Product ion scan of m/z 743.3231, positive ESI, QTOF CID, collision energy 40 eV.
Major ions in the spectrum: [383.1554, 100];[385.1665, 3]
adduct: [2M+Na]+
neutral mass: 360.1661
formula: C17H23F3N2O3
